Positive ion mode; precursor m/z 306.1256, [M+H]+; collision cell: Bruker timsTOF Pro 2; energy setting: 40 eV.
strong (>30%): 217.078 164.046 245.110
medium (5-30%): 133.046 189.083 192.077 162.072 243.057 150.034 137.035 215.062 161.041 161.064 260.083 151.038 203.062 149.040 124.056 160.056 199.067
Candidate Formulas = C15H16FN3O3 (+2.5 ppm), C15H19ClF3N (+8.2 ppm), C10H14F3N7O (-9.4 ppm); 40 CHNOPSFCl formulas within 10 ppm
Formula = C15H16FN3O3
Smiles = O=C1NC2=C(C(=O)N(CCCO)C2)C(c2ccc(F)cc2)N1
